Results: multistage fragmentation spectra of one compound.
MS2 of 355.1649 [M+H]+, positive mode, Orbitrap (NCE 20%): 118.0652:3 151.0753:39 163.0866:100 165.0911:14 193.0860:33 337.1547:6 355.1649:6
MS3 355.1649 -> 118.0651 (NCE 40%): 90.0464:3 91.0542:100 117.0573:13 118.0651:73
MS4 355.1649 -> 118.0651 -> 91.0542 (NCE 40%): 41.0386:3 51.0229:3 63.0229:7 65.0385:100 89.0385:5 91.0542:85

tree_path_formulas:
C20H23N2O4+ -(C12H15NO4)-> C8H8N+ -(CHN)-> C7H7+
{"formula": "C20H22N2O4", "smiles": "COc1cccc(CCC(=O)NC2Cc3ccccc3NC2=O)c1OC"}
